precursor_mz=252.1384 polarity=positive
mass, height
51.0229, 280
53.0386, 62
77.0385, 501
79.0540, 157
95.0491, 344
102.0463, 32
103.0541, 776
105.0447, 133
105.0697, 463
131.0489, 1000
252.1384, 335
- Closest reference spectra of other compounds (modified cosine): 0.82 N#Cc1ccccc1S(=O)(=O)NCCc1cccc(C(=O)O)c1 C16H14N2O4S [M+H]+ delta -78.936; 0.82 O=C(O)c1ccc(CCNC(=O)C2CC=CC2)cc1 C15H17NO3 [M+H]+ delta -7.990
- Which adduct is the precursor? [M+H]+
- What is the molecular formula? C17H17NO
- What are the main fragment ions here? 131.0489 C9H7O+; 103.0541 C8H7+; 77.0385 C6H5+
- What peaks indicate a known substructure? 77.0385 = phenyl
- How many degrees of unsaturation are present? 10
- Candidate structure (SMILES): O=C(C=Cc1ccccc1)NCCc1ccccc1
- Name: N-Phenethylcinnamamide
- Reported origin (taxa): Acmella radicans, Spilanthes radicans, Clausena lansium and others
- Instrument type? Orbitrap ID-X, MSn scans merged into one pseudo-MS2
- CE: stepped or merged NCE 20/30/40/60
